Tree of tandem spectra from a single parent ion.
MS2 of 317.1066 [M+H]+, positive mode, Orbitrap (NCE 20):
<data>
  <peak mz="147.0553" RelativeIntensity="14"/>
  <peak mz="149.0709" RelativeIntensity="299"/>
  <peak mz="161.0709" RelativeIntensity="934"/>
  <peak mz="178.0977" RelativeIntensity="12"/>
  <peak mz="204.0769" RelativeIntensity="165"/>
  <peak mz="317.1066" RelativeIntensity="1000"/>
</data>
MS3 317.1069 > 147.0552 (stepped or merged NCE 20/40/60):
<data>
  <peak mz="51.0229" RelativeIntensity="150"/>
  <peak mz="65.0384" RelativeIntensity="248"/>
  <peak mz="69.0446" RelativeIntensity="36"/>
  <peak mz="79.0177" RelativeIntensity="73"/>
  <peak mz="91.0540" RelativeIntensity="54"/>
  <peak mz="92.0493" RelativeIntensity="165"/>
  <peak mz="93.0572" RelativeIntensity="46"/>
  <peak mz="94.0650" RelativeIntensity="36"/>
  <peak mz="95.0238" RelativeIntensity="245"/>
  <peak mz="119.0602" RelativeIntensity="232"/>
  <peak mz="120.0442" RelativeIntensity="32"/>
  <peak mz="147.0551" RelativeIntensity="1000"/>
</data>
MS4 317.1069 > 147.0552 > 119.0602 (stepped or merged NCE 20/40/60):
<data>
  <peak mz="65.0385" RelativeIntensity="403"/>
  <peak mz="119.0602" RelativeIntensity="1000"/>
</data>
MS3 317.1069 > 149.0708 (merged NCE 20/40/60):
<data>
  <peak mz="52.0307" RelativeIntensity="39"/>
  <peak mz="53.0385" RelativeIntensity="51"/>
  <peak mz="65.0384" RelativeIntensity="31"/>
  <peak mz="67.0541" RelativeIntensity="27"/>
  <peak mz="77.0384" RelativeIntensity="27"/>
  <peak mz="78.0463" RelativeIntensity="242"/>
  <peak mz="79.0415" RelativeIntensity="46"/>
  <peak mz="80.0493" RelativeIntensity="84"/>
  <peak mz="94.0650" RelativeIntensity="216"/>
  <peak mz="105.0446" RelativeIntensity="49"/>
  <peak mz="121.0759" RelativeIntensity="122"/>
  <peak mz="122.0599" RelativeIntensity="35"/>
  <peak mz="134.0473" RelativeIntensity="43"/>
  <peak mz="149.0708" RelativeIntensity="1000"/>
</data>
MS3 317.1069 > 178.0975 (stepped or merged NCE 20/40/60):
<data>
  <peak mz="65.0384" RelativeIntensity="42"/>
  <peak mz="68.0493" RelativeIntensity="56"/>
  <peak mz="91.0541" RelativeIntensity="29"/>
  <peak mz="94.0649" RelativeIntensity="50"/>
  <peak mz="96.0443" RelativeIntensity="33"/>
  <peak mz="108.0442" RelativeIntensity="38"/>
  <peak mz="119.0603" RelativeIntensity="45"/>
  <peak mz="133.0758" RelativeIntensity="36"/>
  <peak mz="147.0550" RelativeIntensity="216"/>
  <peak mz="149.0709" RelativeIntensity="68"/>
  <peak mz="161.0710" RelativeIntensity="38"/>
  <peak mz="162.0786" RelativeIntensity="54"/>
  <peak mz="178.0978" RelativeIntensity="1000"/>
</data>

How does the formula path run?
C15H17N4O2S+ -(C7H10N2OS)-> C8H7N2O+ -(CO)-> C7H7N2+
C15H17N4O2S+ -(C7H8N2OS)-> C8H9N2O+
C15H17N4O2S+ -(C6H5NOS)-> C9H12N3O+
Elemental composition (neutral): C15H16N4O2S
Proposed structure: Cn1nccc1-c1ccc(CNC(=O)NCc2cccs2)o1
